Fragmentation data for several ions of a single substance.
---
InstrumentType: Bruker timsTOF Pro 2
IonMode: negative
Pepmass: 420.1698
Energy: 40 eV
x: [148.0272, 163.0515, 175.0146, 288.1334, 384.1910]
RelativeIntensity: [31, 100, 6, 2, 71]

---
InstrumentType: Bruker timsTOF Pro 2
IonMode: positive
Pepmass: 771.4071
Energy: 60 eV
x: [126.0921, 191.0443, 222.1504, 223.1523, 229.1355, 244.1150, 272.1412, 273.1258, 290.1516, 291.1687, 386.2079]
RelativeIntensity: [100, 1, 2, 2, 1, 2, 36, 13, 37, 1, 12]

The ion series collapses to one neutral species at 385.2004 from 420.1698 as [M+Cl]-; 385.1999 from 771.4071 as [2M+H]+.
- Based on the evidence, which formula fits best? C21H27N3O4
- Top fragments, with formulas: from the [M+Cl]- precursor, 384.1910 C21H26N3O4-, 175.0146 C8H3N2O3-, 163.0515 C8H7N2O2-
- Structure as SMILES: O=C(NC1CCC(C(=O)Nc2ccc3c(c2)oc(=O)n3C)CC1)C1CCCC1
